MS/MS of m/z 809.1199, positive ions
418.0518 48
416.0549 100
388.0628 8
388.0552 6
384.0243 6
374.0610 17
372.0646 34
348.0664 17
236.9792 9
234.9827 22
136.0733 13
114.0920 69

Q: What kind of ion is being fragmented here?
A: [2M+Na]+
Q: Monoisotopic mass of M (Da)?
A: 393.0649
Q: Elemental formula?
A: C15H20ClNO7S
Q: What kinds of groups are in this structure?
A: carboxylic acid, methoxy, sulfonamide, benzene ring, pyrrolidine, aryl chloride
Q: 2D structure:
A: COCC1(C(=O)O)CCCN1S(=O)(=O)c1cc(Cl)c(OC)cc1OC
Q: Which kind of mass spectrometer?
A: Bruker timsTOF Pro 2
Q: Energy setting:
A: 60 eV
Q: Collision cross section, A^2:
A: 276.1
